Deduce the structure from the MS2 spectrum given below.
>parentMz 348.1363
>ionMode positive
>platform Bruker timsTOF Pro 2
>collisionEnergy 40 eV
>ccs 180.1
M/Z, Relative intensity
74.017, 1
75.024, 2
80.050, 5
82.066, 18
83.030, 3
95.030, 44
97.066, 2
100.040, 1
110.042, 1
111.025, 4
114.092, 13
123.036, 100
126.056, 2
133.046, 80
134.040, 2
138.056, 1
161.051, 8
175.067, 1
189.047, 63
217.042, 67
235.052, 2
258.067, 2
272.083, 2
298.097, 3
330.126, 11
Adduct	[M+H]+
Formula	C17H18FN3O4
Smiles	COC1CC(CO)N(C(=O)c2ccc(=O)n(-c3ccccc3F)n2)C1
Name	2-(2-fluorophenyl)-6-[(2S,4S)-2-(hydroxymethyl)-4-methoxypyrrolidine-1-carbonyl]-2,3-dihydropyridazin-3-one
